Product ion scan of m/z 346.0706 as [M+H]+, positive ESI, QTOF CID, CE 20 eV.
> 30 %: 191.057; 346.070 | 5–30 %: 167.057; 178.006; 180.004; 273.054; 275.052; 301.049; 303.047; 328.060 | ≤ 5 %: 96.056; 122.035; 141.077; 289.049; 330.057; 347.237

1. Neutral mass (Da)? 345.0629
2. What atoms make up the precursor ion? C15H13ClN5O3+
3. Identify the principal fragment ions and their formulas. 328.060 C15H11ClN5O2+, 301.049 C14H10ClN4O2+, 273.054 C13H10ClN4O+, 191.057 C8H7N4O2+, 178.006 C9H5ClNO+, 167.057 C6H7N4O2+, 141.077 C5H9N4O+, 96.056 C4H6N3+
4. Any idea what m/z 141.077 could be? C5H9N4O+
5. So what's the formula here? C15H12ClN5O3
6. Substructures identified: amide; benzene ring; pyrazole; aryl chloride
7. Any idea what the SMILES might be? NC(=O)Cn1ccc(NC(=O)c2cc(-c3cccc(Cl)c3)no2)n1
